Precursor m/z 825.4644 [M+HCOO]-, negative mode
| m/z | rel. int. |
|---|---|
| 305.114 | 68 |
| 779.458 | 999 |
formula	C42H68O13
fragments	779.458 C42H67O13-
neutral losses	CH2O2 (formic acid from the adduct) to 779.458
np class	Terpenoids; Triterpenoids; Oleanane triterpenoids
groups	alcohol, glycoside
name	saikosaponin B
smiles	C1(O)CC2(C)C(=C3CC(C)(C)CCC31CO)C=CC1C3(C)CCC(OC4OC(C)C(O)C(OC5OC(CO)C(O)C(O)C5O)C4O)C(C)(CO)C3CCC12C
reported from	Bupleurum falcatum, Bupleurum smithii, among others
instrument	Orbitrap ID-X
collision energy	NCE 20
